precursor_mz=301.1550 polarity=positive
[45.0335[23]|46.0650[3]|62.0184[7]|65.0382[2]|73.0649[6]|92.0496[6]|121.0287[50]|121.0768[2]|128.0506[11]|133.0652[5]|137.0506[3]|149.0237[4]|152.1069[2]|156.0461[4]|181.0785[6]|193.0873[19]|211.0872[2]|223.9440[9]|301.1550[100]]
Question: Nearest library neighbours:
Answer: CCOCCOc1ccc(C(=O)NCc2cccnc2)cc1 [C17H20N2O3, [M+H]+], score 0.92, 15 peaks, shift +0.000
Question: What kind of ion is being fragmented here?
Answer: [M+H]+
Question: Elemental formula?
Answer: C17H20N2O3
Question: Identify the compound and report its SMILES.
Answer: COC(CNC(=O)c1cc(C2CC2)on1)c1ccccc1C
Question: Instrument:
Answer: Orbitrap ID-X
Question: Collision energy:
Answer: NCE 20/45/60 merged
